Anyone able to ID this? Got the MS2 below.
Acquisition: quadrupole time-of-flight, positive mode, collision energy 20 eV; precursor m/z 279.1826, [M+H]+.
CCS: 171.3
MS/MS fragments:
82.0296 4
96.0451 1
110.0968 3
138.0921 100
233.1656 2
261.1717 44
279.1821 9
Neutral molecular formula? C14H22N4O2. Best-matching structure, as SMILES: CC(C)(O)Cc1cn(Cc2coc(C(C)(C)C)n2)nn1.
